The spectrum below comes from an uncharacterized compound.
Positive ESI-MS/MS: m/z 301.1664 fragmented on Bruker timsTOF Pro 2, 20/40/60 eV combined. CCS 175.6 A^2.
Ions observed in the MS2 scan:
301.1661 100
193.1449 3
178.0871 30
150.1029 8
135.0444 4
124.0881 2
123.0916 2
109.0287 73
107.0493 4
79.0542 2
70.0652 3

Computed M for [M+H]+: 301.1664 - 1.0073 = 300.1591
Taking C16H20N4O2 from the 26 candidates at 10 ppm (+1.7 ppm error, RDBE 9).
Which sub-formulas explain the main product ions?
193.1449 C10H17N4+, loss of C6H4O2
178.0871 C10H12NO2+, loss of C6H9N3
150.1029 C8H12N3+, loss of C8H9NO2
135.0444 C8H7O2+, loss of C8H14N4
109.0287 C6H5O2+, loss of C10H16N4
Note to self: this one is c1coc(C)c1C(=O)N1CCN(c2cc(C)nc(C)n2)CC1, C16H20N4O2.
